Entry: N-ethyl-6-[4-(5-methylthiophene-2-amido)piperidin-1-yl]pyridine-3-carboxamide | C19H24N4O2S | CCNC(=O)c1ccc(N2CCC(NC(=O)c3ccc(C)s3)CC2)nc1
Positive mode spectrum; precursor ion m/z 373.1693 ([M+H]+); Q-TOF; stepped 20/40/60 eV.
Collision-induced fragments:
- Tall [>30%]: 125.006 [C6H5OS+] 178.098 [C9H12N3O+] 328.112 [C17H18N3O2S+] 373.170 [C19H25N4O2S+]
- Medium [5-30%]: 204.114 [C11H14N3O+] 232.145 [C13H18N3O+]
- Short [<5%]: 97.011 [C5H5S+] 133.040 [C7H5N2O+] 135.056 [C7H7N2O+] 149.071 [C8H9N2O+]
Ion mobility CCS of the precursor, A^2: 196.9
